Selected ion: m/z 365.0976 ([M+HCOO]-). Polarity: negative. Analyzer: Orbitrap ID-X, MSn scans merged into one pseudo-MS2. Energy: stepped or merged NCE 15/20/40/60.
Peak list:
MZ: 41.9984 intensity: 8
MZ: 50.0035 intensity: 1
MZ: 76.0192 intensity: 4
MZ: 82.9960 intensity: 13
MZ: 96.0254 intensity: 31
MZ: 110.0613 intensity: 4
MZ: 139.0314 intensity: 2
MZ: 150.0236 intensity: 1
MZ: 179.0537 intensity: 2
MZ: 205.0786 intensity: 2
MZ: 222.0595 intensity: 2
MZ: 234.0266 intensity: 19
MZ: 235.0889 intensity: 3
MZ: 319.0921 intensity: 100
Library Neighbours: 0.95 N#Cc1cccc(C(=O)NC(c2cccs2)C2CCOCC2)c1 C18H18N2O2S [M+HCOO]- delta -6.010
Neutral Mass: 320.0995
Formula: C16H17FN2O2S
Fragments: 319.0921 C16H16FN2O2S-; 234.0266 C11H7FN2OS-; 96.0254 C5H3FN-; 82.9960 C4H3S-; 41.9984 CNO-
Smiles: O=C(NC(c1cccs1)C1CCOCC1)c1cncc(F)c1
